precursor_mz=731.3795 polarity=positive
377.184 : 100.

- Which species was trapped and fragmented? [2M+Na]+
- Enter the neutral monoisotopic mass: 354.1943
- what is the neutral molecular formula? C21H26N2O3
- Instrument: Bruker timsTOF Pro 2
- Energy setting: 20 eV
- Collision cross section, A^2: 276.3
